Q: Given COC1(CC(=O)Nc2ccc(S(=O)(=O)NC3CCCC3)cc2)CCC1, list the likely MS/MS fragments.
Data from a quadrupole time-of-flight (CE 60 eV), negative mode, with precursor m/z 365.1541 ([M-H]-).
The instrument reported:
mz 91.0422 intens 226
mz 93.0333 intens 157 <C6H5O->
mz 107.0377 intens 169 <C6H5NO->
mz 118.0310 intens 999 <C7H4NO->
mz 155.0043 intens 299 <C6H5NO2S->
mz 185.0839 intens 154
mz 217.1102 intens 654 <C13H15NO2->
mz 265.0635 intens 314
